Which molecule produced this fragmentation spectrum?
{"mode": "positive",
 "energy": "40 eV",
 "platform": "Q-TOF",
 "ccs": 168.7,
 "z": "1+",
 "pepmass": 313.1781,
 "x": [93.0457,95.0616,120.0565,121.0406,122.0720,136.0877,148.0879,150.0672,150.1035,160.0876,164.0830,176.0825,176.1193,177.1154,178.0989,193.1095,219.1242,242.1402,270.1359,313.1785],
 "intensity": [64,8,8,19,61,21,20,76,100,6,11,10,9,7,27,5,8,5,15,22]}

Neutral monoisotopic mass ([M+H]+): 313.1781 - 1.0073 = 312.1708 Da
Tolerance 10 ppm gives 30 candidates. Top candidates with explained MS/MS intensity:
C13H21FN6O2 -0.6 ppm, 99%
C14H25N4O2P -2.2 ppm, 99%
C15H25ClN4O -2.8 ppm, 94%
C16H20N6O +3.1 ppm, 100%
C13H24N6OS -7.7 ppm, 96%
Tie-break: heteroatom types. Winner C16H20N6O (+3.1 ppm, RDBE 10); runner-up C13H21FN6O2 needs more element kinds.
Peak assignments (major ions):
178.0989 C9H12N3O+, loss of C7H9N3
150.1035 C8H12N3+, loss of C8H9N3O
150.0672 C7H8N3O+, loss of C9H13N3
122.0720 C6H8N3+, loss of C10H13N3O
93.0457 C5H5N2+, loss of C11H16N4O
The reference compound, Cc1ccc(N2CCCN(C(=O)c3ccnc(C)n3)CC2)nn1, has the formula C16H20N6O.
